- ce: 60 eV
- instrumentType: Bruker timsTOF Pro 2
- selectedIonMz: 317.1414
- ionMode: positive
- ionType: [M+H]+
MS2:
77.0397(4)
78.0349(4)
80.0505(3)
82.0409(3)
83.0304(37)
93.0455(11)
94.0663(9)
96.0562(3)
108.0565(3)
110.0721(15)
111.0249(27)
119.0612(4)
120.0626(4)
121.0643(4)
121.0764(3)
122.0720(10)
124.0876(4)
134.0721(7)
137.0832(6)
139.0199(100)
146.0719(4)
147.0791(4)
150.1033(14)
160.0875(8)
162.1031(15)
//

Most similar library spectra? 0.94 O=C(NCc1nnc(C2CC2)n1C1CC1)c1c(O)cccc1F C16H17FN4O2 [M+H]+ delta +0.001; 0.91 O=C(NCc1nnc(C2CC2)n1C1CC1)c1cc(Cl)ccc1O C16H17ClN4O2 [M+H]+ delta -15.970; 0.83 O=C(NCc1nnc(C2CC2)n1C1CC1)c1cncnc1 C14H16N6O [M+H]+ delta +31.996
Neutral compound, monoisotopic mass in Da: 316.1336
Formula: C16H17FN4O2
Equivalents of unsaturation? 10
Output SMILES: O=C(NCc1nnc(C2CC2)n1C1CC1)c1ccc(F)cc1O
